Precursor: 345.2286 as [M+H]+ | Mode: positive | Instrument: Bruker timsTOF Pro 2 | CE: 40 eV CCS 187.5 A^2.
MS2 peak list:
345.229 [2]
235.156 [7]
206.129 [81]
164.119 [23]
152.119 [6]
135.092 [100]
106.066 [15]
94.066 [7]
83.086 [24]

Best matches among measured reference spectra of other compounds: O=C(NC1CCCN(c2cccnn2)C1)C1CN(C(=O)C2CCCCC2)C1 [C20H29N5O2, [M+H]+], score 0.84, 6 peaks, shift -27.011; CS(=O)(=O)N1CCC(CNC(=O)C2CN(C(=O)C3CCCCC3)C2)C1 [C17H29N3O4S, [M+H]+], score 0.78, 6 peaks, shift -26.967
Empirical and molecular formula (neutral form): C19H28N4O2
Which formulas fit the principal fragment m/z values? 206.129 C11H16N3O+, 164.119 C9H14N3+, 135.092 C8H11N2+, 106.066 C7H8N+, 83.086 C6H11+
RDB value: 8
Write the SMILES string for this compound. CN(C)c1cccc(CNC(=O)C2CN(C(=O)C3CCCCC3)C2)n1
Exam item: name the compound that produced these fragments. 1-cyclohexanecarbonyl-N-{[6-(dimethylamino)pyridin-2-yl]methyl}azetidine-3-carboxamide
